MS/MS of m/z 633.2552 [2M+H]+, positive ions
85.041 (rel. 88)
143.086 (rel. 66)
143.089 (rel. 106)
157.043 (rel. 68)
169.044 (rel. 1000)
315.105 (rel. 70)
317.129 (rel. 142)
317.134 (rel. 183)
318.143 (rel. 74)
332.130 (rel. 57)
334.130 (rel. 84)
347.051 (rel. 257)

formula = C17H20N2O2S
fragments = 169.044 C7H9N2OS+; 157.043 C6H9N2OS+; 143.086 C11H11+; 85.041 C3H5N2O+
smiles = O=C(NCc1ccsc1)NCC1CCOC1c1ccccc1
instrument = Bruker timsTOF Pro 2
collision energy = 40 eV
ccs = 241.3
